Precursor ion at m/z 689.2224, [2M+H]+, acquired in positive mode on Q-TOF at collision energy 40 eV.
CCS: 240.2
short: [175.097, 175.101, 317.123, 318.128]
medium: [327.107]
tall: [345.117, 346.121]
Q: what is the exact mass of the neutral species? 344.1085. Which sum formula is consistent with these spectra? C17H14F2N4O2. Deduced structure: Cn1cnnc1-c1ccccc1NC(=O)COc1ccc(F)cc1F.
